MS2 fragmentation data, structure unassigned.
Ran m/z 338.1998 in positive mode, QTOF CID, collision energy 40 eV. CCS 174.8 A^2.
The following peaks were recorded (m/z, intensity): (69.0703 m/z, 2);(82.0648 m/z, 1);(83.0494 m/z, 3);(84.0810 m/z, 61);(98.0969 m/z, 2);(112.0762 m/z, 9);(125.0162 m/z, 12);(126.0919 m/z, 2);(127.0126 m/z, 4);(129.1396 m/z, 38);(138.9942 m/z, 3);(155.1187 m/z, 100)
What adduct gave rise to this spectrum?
[M+H]+
Give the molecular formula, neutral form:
C18H28ClN3O
Structure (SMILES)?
CN(C)CC1CCN(C(=O)NCC(C)(C)c2ccccc2Cl)C1
